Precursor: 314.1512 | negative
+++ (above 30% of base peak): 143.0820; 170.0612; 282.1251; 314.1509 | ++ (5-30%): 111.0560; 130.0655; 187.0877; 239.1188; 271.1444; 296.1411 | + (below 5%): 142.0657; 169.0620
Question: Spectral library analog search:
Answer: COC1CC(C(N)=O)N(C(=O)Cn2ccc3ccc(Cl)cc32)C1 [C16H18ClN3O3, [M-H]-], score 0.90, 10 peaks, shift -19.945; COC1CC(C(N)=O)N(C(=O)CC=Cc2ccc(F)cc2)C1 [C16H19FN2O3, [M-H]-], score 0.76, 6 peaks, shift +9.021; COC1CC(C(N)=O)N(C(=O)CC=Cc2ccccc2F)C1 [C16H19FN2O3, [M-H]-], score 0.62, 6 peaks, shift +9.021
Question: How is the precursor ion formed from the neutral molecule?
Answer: [M-H]-
Question: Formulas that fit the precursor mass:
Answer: C17H21N3O3 (+0.6 ppm), C14H22FN3O4 (-3.0 ppm), C13H27ClFNO4 (-8.8 ppm); 34 CHNOPSFCl formulas within 10 ppm
Question: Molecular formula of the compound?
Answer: C17H21N3O3
Question: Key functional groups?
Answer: amide, methoxy, benzene ring, indole, pyrrolidine
Question: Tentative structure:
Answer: O=C(Cn1c(C)cc2ccccc21)N1CC(OC)CC1C(N)=O
Question: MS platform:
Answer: Bruker timsTOF Pro 2
Question: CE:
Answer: 20 eV
Question: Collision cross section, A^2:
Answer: 177.7
